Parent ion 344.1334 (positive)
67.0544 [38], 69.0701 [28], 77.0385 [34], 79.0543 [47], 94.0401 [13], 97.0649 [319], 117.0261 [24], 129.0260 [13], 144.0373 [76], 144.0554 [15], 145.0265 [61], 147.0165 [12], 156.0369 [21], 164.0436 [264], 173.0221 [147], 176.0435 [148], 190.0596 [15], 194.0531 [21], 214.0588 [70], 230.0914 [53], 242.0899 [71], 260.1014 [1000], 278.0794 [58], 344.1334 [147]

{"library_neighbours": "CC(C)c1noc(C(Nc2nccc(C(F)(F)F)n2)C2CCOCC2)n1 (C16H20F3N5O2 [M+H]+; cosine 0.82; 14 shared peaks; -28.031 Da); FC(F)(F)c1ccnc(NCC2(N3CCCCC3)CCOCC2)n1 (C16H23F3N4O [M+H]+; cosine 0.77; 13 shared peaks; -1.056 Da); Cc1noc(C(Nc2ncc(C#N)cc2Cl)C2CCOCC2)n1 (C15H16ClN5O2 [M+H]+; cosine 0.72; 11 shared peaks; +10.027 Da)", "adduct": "[M+H]+", "formula": "C14H16F3N5O2", "smiles": "Cc1noc(C(Nc2nccc(C(F)(F)F)n2)C2CCOCC2)n1", "instrument": "Bruker timsTOF Pro 2", "collision_energy": "20/40/60 eV combined", "ccs": "173.6"}
